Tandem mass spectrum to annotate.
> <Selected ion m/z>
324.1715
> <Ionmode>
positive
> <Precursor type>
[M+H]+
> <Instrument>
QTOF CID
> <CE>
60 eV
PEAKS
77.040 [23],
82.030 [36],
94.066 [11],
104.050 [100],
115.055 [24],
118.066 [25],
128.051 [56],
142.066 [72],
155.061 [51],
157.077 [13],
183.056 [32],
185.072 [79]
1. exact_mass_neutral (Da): 323.1634
2. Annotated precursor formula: C19H22N3O2+
3. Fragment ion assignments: 185.072 C11H9N2O+, 183.056 C11H7N2O+, 157.077 C10H9N2+, 155.061 C10H7N2+, 118.066 C8H8N+, 104.050 C7H6N+, 82.030 C4H4NO+, 77.040 C6H5+
4. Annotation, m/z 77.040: C6H5+
5. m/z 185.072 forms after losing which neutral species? C8H13NO
6. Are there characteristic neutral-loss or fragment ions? 77.040 = phenyl
7. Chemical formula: C19H21N3O2
8. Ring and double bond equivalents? 11
9. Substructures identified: amide, benzene ring, pyrrolidine, pyrimidine
10. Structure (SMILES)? O=C(c1cnc(-c2ccccc2)nc1)N1CCC2(CCOCC2)C1
